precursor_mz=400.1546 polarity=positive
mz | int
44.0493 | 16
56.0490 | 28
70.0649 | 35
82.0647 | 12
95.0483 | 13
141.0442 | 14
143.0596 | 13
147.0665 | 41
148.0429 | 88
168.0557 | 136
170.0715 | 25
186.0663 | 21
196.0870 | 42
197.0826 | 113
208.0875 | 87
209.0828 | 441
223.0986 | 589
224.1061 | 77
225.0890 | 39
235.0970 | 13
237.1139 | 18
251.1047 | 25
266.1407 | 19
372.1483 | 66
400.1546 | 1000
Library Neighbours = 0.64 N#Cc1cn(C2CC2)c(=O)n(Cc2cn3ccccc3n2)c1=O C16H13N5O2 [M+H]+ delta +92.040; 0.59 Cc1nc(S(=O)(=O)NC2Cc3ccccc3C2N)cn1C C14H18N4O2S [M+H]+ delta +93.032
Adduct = [M+H]+
Candidate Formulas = C18H21N7O2S (-1.1 ppm), C14H23F6NO5 (-1.8 ppm), C13H24F2N5O5P (-2.5 ppm), C15H28ClFN3O4P (-4.2 ppm), C18H18FN7O3 (+4.5 ppm); 61 CHNOPSFCl formulas within 5 ppm
Formula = C18H21N7O2S
Smiles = c1ccccc1-n1nnc2c(N3CC(CN(C)S(=O)(=O)C4CC4)C3)ncnc21
Name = N-methyl-N-[(1-{3-phenyl-3H-[1,2,3]triazolo[4,5-d]pyrimidin-7-yl}azetidin-3-yl)methyl]cyclopropanesulfonamide
Instrument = Orbitrap ID-X
Collision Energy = stepped or merged NCE 20/45/60
